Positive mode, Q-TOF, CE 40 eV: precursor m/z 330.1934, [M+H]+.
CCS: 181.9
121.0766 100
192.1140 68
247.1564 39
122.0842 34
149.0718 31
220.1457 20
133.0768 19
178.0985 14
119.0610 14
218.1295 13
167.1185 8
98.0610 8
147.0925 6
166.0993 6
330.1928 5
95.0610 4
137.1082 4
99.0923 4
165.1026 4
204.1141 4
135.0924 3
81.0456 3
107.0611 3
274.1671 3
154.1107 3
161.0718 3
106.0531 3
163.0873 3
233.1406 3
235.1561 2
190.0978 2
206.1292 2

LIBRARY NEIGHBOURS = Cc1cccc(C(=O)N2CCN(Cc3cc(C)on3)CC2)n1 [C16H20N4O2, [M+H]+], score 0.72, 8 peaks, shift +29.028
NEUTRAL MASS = 329.1852
FORMULA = C17H23N5O2
GROUPS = amide; tertiary amine; piperazine; imidazole
SMILES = Cc1cc(CN2CCN(C(=O)C3CCCc4nccn43)CC2)no1
